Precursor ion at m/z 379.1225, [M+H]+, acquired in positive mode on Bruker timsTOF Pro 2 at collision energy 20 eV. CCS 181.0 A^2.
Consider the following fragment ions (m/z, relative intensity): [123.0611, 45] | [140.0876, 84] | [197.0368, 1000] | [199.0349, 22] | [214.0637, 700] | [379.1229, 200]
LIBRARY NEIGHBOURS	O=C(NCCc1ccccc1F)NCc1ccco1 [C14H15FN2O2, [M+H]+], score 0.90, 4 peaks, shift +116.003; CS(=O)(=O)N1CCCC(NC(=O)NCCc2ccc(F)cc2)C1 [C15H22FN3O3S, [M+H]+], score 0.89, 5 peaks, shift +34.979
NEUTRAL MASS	378.1146
FORMULA	C19H20ClFN2O3
SMILES	O=C(NCCc1ccc(F)cc1)NCCc1cc(Cl)c2c(c1)OCCO2
